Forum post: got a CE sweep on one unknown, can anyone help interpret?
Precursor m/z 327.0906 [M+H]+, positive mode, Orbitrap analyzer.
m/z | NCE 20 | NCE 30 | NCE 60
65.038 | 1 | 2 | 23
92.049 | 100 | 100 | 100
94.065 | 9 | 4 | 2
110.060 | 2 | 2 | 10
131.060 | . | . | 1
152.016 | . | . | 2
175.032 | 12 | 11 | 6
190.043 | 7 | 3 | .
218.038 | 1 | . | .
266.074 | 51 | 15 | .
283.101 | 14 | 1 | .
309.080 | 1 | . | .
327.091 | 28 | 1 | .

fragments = 283.101 C15H15N4S+; 175.032 C9H7N2S+; 92.049 C6H6N+
formula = C16H14N4O2S
smiles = O=C(NCc1nccnc1-c1cccs1)OCc1cccnc1
